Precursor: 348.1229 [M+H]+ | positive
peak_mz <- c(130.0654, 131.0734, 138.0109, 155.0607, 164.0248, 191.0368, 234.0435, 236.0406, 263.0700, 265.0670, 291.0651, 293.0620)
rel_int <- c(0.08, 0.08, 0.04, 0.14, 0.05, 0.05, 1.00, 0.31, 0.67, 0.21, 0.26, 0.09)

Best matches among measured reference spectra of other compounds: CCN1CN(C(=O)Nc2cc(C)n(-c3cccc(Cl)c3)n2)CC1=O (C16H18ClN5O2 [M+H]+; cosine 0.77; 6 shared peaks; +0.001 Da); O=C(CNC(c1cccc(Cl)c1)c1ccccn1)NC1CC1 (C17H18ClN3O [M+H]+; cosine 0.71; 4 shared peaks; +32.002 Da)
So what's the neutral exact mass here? 347.1149
Formula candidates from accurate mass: C13H27ClFNO2S2 (+0.1 ppm), C16H18ClN5O2 (+2.1 ppm), C19H22FNS2 (-6.2 ppm), C19H16F3NO2 (+6.7 ppm); 77 CHNOPSFCl formulas within 10 ppm
Give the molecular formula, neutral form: C16H18ClN5O2
Index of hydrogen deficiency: 10
Which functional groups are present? lactam; urea; benzene ring; pyrazole; aryl chloride
Translate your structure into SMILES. c1(NC(=O)N2CC(=O)N(CC)C2)nn(-c2ccccc2Cl)cc1C
MS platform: Bruker timsTOF Pro 2
Which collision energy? 20/40/60 eV combined
Collision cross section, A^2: 187.5
